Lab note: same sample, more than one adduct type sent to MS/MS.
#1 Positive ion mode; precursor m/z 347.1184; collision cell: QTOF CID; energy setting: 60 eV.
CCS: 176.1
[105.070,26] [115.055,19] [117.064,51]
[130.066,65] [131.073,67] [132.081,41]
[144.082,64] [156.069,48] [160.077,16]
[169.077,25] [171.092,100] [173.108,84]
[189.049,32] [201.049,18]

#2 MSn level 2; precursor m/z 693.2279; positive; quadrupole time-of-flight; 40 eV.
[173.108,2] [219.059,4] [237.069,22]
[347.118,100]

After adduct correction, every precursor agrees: 346.1111 from 347.1184 as [M+H]+; 346.1103 from 693.2279 as [2M+H]+.
FORMULA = C16H18N4O3S
FRAGMENTS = from the [M+H]+ precursor, 189.049 C10H9N2S+, 173.108 C11H13N2+, 171.092 C11H11N2+, 169.077 C11H9N2+, 105.070 C8H9+
SMILES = CCc1nc(CS(=O)(=O)c2nccn2-c2cccc(C)c2C)no1
